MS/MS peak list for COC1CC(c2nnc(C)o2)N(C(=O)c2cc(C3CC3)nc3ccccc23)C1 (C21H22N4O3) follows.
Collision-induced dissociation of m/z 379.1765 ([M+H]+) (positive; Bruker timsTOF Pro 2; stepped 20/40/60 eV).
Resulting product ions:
{"ions": {"167.0730": [0.253, "C12H9N+"], "168.0814": [0.515, "C12H10N+"], "195.0924": [0.061, "C13H11N2+"], "196.0764": [0.474, "C13H10NO+"], "209.1076": [0.064, "C14H13N2+"], "211.0871": [0.055, "C13H11N2O+"], "235.1233": [0.146, "C16H15N2+"], "239.0822": [0.068, "C14H11N2O2+"], "263.1181": [0.047, "C17H15N2O+"], "267.1496": [0.117, "C17H19N2O+"], "295.1444": [0.077, "C18H19N2O2+"], "379.1774": [1.000, "C21H23N4O3+"]}}
CCS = 189.1
